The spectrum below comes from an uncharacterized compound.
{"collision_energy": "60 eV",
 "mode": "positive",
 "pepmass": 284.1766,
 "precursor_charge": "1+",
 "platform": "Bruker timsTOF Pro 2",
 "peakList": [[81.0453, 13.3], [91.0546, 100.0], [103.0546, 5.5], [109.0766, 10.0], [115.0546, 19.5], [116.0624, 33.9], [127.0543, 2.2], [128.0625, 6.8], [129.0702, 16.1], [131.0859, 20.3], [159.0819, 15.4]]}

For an [M+H]+ ion, the uncharged species has mass 284.1766 - 1.0073 = 283.1693 Da.
Mass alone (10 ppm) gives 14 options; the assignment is C17H21N3O, error +3.0 ppm, RDBE 9.
Formulas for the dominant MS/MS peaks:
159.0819 C11H11O+, loss of C6H11N3
131.0859 C10H11+, loss of C7H11N3O
129.0702 C10H9+, loss of C7H13N3O
116.0624 C9H8+, loss of C8H14N3O
115.0546 C9H7+, loss of C8H15N3O
91.0546 C7H7+, loss of C10H15N3O; benzyl/tropylium
81.0453 C4H5N2+, loss of C13H17NO
Substructure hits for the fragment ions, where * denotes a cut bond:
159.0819 *C(=O)c1ccc2c(c1)CCCC2
131.0859 *c1ccc2c(c1)CCCC2
129.0702 *c1ccc2c(c1)CCCC2
Structure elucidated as CCn1ccnc1CNC(=O)c1ccc2c(c1)CCCC2; its formula is C17H21N3O.
